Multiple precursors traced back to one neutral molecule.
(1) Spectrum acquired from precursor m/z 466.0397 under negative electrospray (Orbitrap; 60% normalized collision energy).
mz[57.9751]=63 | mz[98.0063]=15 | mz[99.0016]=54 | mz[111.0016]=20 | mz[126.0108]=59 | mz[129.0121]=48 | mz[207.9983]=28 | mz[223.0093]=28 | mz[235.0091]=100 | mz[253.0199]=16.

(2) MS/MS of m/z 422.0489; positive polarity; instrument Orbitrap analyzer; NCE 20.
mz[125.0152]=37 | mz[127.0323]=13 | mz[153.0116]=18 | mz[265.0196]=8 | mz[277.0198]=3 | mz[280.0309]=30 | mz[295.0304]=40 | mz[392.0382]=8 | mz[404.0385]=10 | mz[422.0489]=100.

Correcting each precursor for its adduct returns 421.0415 from 466.0397 as [M+HCOO]-; 421.0416 from 422.0489 as [M+H]+.
- Which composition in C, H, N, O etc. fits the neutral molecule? C19H17Cl2N3O2S
- Assign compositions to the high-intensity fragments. from the [M+HCOO]- precursor, 111.0016 C4H3N2S-, 99.0016 C3H3N2S-, 57.9751 CNS-
- 2D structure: O=C(CSc1ncc(CO)n1Cc1ccc(Cl)cc1)Nc1cccc(Cl)c1
